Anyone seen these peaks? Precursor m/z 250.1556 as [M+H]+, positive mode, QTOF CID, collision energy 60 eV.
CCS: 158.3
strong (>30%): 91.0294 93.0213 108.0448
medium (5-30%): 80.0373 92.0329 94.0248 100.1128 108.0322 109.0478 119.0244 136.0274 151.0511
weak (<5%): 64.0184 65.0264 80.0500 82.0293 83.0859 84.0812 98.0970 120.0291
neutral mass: 249.1477
fragments: 119.0244 C6H3N2O+, 108.0448 C6H6NO+, 108.0322 C5H4N2O+, 93.0213 C5H3NO+, 91.0294 C5H3N2+
diagnostic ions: 84.0812 = tetrahydropyridinium (piperidine type)
formula: C13H19N3O2
smiles: COc1cccc(NC(=O)N2CCC(C)CC2)n1
